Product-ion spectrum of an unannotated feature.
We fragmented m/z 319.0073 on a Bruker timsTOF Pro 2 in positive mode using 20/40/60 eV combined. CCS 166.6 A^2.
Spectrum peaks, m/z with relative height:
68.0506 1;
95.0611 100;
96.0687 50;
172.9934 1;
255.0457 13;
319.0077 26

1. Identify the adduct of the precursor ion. [M+H]+
2. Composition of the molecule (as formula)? C12H12Cl2N2O2S
3. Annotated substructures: benzene ring, pyrazole, aryl chloride
4. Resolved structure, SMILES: Cn1nccc1CS(=O)(=O)Cc1c(Cl)cccc1Cl
5. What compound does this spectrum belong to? 5-{[(2,6-dichlorophenyl)methanesulfonyl]methyl}-1-methyl-1H-pyrazole
